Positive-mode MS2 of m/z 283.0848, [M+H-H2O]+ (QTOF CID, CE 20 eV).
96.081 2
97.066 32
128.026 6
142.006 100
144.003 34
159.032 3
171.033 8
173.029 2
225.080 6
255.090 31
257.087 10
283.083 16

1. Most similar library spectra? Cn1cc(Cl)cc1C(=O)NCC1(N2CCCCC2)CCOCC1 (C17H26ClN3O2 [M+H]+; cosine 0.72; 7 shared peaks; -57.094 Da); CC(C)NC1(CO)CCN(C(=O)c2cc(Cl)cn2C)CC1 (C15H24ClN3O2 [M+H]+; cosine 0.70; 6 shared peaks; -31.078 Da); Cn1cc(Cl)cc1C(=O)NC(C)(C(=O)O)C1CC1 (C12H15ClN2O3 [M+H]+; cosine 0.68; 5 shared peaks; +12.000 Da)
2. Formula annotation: C13H17ClN2O4
3. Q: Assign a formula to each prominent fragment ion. 255.090 C12H16ClN2O2+, 142.006 C6H5ClNO+, 97.066 C6H9O+
4. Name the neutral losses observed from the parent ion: CO (carbon monoxide) to 255.090
5. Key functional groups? carboxylic acid; amide; aryl chloride
6. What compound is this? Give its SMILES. Cn1cc(Cl)cc1C(=O)NCC1(C(=O)O)CCOCC1
